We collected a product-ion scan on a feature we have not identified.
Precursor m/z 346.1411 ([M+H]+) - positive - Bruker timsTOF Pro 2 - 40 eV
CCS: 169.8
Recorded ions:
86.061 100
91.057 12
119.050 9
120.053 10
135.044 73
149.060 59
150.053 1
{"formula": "C17H19N3O5", "smiles": "Cc1noc(C2CC(O)CN2C(=O)CCc2cccc3c2OCO3)n1"}
